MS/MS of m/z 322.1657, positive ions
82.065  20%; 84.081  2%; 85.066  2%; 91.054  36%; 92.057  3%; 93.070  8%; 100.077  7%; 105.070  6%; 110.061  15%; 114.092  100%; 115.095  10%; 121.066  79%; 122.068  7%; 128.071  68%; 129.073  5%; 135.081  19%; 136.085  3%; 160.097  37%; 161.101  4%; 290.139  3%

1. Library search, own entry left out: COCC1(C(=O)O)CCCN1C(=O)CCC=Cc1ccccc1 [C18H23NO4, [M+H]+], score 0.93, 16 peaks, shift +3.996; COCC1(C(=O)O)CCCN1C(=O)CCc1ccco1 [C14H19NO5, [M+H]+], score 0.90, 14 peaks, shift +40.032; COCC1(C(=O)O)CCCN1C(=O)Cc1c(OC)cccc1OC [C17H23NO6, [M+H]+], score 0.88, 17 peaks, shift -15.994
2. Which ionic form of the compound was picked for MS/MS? [M+H]+
3. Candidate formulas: C17H23NO5 (+2.5 ppm), C10H21ClFN9 (-2.6 ppm), C12H24ClF4N3 (-3.3 ppm), C17H24ClN3O (-7.4 ppm), C10H23F4N5S (-8.1 ppm); 24 CHNOPSFCl formulas within 10 ppm
4. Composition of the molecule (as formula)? C17H23NO5
5. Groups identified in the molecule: carboxylic acid, amide, methoxy, benzene ring, pyrrolidine
6. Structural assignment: COCC1(C(=O)O)CCCN1C(=O)CCc1ccccc1OC
7. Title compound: 2-(methoxymethyl)-1-[3-(2-methoxyphenyl)propanoyl]pyrrolidine-2-carboxylic acid
8. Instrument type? Bruker timsTOF Pro 2
9. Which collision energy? 40 eV
10. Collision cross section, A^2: 167.2
